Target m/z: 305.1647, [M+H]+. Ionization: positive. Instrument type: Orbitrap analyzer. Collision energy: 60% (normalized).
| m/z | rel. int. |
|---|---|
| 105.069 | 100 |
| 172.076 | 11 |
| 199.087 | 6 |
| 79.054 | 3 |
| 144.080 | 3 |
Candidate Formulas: C20H20N2O (-0.5 ppm), C10H18F2N8O (+0.9 ppm), C7H19F3N8O2 (-2.9 ppm), C15H20F4N2 (+3.8 ppm), C13H17FN8 (+4.6 ppm); 11 CHNOPSFCl formulas within 5 ppm
Formula: C20H20N2O
Fragments: 199.087 C12H11N2O+; 172.076 C11H10NO+; 105.069 C8H9+
Smiles: Cc1ccc(CN2CCc3[nH]c4ccccc4c(=O)c3C2)cc1
